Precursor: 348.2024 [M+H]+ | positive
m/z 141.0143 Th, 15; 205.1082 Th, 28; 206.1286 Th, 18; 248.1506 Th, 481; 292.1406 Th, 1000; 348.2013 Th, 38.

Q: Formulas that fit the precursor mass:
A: C11H26N9O2P (+1.2 ppm), C17H25N5O3 (-1.8 ppm), C16H29NO7 (+2.1 ppm), C12H28F3N5OS (-4.4 ppm); 12 CHNOPSFCl formulas within 5 ppm
Q: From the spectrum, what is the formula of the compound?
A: C17H25N5O3
Q: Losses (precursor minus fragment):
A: C4H8 (butene) to 292.1406; C5H8O2 (a Boc group, as isobutene + CO2) to 248.1506
Q: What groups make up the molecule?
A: lactam, carbamate, piperazine
Q: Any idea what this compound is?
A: tert-butyl 4-[6-(2-oxopyrrolidin-1-yl)pyrazin-2-yl]piperazine-1-carboxylate
Q: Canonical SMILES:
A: CC(C)(C)OC(=O)N1CCN(c2cncc(N3CCCC3=O)n2)CC1
Q: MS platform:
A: Orbitrap ID-X
Q: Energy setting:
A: NCE 30
